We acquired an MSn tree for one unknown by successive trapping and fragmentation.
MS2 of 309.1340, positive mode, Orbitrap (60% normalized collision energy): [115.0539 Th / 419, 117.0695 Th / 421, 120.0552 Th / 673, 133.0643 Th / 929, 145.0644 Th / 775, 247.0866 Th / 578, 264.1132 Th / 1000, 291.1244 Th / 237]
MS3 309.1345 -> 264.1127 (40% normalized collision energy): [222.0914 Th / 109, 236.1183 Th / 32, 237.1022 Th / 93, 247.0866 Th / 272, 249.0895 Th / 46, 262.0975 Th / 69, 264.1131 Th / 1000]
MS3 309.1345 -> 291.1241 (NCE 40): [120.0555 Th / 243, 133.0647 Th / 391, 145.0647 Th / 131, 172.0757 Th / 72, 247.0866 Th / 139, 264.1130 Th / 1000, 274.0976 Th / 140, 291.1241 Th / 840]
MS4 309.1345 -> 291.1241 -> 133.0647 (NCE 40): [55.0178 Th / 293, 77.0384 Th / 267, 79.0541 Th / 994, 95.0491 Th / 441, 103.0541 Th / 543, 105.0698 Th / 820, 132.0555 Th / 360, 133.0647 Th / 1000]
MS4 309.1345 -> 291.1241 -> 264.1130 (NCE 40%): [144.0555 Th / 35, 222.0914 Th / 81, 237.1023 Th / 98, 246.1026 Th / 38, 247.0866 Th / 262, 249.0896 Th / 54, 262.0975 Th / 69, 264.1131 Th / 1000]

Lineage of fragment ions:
C17H17N4O2+ -(CH3NO)-> C16H14N3O+
C17H17N4O2+ -(H2O)-> C17H15N4O+ -(C8H6N4)-> C9H9O+
C17H17N4O2+ -(H2O)-> C17H15N4O+ -(CHN)-> C16H14N3O+
adduct: [M+H]+
formula: C17H16N4O2
smiles: C(O)(CNc1ncnc2ncccc12)c1ccc2c(c1)CCO2
